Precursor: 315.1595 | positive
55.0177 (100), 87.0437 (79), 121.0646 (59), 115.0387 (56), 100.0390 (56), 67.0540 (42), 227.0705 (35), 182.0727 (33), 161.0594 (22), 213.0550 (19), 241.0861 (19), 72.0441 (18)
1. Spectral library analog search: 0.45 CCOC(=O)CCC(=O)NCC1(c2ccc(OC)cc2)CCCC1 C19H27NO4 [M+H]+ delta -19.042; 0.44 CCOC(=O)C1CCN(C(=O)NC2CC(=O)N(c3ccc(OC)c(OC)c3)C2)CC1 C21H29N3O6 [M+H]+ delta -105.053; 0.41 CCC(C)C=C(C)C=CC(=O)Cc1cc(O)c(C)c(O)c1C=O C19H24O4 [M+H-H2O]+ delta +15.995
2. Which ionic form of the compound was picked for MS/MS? [M+H-H2O]+
3. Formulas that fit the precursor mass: C10H26F2N6S2 (-0.2 ppm), C12H24N6O3S (-0.8 ppm), C19H24O5 (+1.2 ppm), C9H25FN6O4S (-4.3 ppm), C14H25ClF4N2 (-4.4 ppm); 22 CHNOPSFCl formulas within 5 ppm
4. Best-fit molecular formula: C19H24O5
5. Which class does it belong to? Diphenylethers
6. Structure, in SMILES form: Cc1cc(O)cc(Oc2cc(C)c(CC(O)C(C)(C)O)c(O)c2)c1
7. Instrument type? Orbitrap ID-X
8. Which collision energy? NCE 60
